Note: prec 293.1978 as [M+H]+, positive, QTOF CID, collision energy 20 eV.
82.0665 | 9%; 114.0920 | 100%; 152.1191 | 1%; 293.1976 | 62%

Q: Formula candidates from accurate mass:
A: C8H24N10S (-0.3 ppm), C12H25FN4O3 (-1.9 ppm), C15H24N4O2 (+2.0 ppm), C13H29N2O3P (-3.6 ppm), C8H21FN10O (+7.3 ppm); 10 CHNOPSFCl formulas within 10 ppm
Q: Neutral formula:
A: C15H24N4O2
Q: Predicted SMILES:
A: C1CCC(c2cc(NC(=O)C3CC(OC)CN3C)n[nH]2)C1
